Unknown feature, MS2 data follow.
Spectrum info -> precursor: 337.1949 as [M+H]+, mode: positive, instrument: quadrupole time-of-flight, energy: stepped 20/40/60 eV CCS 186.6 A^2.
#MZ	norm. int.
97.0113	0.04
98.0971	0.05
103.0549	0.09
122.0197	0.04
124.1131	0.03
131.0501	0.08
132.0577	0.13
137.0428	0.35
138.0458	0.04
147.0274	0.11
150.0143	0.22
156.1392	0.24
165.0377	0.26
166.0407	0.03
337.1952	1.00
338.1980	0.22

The [M+H]+ assignment implies a neutral mass of 337.1949 - 1.0073 = 336.1876 Da.
Q: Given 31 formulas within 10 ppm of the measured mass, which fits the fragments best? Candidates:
C18H28N2O2S +1.4 ppm, 87%
C15H26F2N2O4 +4.6 ppm, 69%
C14H24N8S +9.4 ppm, 81%
Of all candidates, C18H28N2O2S explains the product ions best (+1.4 ppm, RDBE 6).
Observed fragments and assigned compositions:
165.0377 C9H9OS+, loss of C9H20N2O
156.1392 C9H18NO+, loss of C9H11NOS
150.0143 C8H6OS+, loss of C10H23N2O
147.0274 C9H7S+, loss of C9H22N2O2
137.0428 C8H9S+, loss of C10H20N2O2
132.0577 C9H8O+, loss of C9H21N2OS
122.0197 C7H6S+, loss of C11H23N2O2
98.0971 C6H12N+, loss of C12H17NO2S
97.0113 C5H5S+, loss of C13H24N2O2
The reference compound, COCCN1CCC(CNC(=O)C2CC2c2ccc(C)s2)CC1, has the formula C18H28N2O2S.
